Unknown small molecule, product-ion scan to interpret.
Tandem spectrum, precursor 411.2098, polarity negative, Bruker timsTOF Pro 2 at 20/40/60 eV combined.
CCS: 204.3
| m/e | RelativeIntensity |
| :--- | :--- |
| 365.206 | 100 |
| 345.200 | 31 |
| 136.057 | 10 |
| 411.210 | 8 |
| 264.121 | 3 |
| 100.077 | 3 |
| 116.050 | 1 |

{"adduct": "[M+HCOO]-", "formula": "C20H28F2N2O2", "smiles": "CC(C)(C)C(=O)NC1CCC(C(=O)NCc2ccc(C(F)F)cc2)CC1"}
